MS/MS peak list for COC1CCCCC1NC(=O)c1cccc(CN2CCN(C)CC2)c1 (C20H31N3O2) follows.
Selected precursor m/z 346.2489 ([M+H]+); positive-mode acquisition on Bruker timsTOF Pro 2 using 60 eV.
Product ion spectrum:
major [over 30%]: [91.055, 119.050]
moderate [5 to 30%]: [65.039, 79.055, 98.084, 111.081]
minor [up to 5%]: [70.065, 77.039, 81.071, 90.047, 93.070, 97.066, 106.066, 118.042, 134.061]
